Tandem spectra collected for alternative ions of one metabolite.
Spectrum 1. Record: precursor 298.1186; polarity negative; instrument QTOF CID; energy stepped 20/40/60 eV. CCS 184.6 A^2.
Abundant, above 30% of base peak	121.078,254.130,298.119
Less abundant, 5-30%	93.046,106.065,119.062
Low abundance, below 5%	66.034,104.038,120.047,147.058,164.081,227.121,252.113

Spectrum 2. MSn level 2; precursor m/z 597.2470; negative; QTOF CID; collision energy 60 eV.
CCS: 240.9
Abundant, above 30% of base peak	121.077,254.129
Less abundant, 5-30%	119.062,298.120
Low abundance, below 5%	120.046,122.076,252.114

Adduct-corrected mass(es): 299.1259 from 298.1186 as [M-H]-, 299.1271 from 597.2470 as [2M-H]-.
Determine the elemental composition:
C16H17N3O3
Assign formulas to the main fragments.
from the [M-H]- precursor, 254.130 C15H16N3O-; 121.078 C7H9N2-; 119.062 C7H7N2-; 106.065 C7H8N-; 93.046 C5H5N2-
Molecular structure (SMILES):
Cc1ccc(NC(=O)c2cnn3c2CCCC3)cc1C(=O)O
What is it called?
2-methyl-5-{4H,5H,6H,7H-pyrazolo[1,5-a]pyridine-3-amido}benzoic acid
